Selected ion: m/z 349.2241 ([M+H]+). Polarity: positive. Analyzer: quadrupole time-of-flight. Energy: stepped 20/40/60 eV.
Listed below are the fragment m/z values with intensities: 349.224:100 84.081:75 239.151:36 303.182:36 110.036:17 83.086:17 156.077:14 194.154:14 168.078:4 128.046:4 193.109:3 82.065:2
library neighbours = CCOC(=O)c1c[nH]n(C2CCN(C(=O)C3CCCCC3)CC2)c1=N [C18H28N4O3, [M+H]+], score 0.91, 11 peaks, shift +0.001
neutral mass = 348.2161
formula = C18H28N4O3
diagnostic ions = 84.081 = tetrahydropyridinium (piperidine type)
rdbe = 7
smiles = CCOC(=O)c1c[nH]n(C2CCN(C(=O)CC3CCCC3)CC2)c1=N
